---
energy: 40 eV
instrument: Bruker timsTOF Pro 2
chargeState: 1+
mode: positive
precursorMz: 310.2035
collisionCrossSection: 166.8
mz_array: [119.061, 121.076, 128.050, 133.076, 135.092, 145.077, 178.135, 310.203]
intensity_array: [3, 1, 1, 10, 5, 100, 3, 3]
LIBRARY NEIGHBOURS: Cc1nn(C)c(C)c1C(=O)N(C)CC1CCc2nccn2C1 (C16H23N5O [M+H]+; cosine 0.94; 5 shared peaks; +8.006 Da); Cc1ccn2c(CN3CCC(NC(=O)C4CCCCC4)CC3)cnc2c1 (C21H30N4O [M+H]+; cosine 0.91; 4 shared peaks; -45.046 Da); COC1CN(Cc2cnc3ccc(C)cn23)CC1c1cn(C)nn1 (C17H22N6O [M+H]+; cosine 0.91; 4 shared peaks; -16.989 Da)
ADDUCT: [M+H]+
FORMULA: C18H23N5
FRAGMENTS: 145.077 C9H9N2+; 135.092 C8H11N2+; 133.076 C8H9N2+
GROUPS: tertiary amine, benzene ring, imidazole
SMILES: CN(Cc1nc2ccccc2n1C)CC1CCc2nccn2C1
